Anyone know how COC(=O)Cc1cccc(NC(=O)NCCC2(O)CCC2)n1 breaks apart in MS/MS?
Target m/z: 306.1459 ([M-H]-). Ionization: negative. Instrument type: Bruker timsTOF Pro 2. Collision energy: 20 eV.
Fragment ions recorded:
data = [(133.0409, 100, "C7H5N2O-"), (165.0670, 97, "C8H9N2O2-"), (140.0723, 19, "C7H10NO2-"), (191.0460, 15, "C9H7N2O3-"), (159.0199, 7, "C8H3N2O2-"), (274.1195, 6, "C14H16N3O3-")]
CCS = 169.2
